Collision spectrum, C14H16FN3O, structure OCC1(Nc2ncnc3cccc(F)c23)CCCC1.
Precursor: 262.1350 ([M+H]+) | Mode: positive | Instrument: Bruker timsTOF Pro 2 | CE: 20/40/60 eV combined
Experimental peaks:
# LARGE
164.063 [C8H7FN3+]
# MEDIUM
262.136 [C14H17FN3O+] / 147.036 [C8H4FN2+]
# SMALL
155.036 / 148.034 / 127.030 / 120.025 / 100.019
